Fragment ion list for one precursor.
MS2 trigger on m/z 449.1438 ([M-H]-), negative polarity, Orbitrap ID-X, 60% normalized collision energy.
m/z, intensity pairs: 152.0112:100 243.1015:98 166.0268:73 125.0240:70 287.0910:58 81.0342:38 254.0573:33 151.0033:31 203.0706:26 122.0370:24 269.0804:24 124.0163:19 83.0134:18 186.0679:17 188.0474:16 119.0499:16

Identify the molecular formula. C22H26O10
Structure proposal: c1c(OC)cc(O)c(C(=O)CCc2ccc(O)cc2)c1OC1OC(CO)C(O)C(O)C1O
Compound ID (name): Asebotin
